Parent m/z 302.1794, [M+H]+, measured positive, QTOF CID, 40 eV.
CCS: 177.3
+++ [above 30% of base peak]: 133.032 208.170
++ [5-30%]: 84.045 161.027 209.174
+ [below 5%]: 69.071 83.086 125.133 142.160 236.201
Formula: C15H27NO3S
Groups: amide
Smiles: CCC1CCC(CNC(=O)CC2CCS(=O)(=O)C2)CC1
